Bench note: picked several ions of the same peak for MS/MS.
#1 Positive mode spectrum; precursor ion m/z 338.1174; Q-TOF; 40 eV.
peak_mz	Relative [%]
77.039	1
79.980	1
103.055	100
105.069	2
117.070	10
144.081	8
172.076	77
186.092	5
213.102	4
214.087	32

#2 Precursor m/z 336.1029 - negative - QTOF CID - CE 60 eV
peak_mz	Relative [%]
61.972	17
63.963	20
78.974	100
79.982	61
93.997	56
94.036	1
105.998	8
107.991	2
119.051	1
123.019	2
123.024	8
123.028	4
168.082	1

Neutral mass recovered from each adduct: 337.1101 from 338.1174 as [M+H]+, 337.1102 from 336.1029 as [M-H]-.
FORMULA	C15H19N3O4S
FRAGMENTS	from the [M+H]+ precursor, 214.087 C13H12NO2+, 213.102 C13H13N2O+, 186.092 C12H12NO+, 172.076 C11H10NO+, 144.081 C10H10N+
SMILES	Cc1nc(CCC(=O)NCCS(N)(=O)=O)oc1-c1ccccc1
